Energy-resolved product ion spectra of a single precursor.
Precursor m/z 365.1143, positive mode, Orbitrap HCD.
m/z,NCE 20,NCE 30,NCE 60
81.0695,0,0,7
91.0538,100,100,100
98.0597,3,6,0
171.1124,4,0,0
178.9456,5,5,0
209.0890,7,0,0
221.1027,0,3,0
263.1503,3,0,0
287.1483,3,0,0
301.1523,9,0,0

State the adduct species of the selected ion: [M+H]+. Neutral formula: C15H19F3N2O3S. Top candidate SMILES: O=C(CCC(F)(F)F)N1CCN(S(=O)(=O)Cc2ccccc2)CC1.
